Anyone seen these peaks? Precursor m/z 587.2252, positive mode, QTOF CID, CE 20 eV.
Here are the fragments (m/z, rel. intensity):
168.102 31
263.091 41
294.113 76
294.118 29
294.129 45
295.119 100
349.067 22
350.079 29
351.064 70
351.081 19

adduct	[2M+H]+
formula	C15H19NO3S
groups	ester; amide; methoxy; pyrrolidine; thiophene
smiles	C1CCC2CN(C(=O)c3sccc3C)C(C(=O)OC)C12
name	methyl 2-(3-methylthiophene-2-carbonyl)-octahydrocyclopenta[c]pyrrole-1-carboxylate
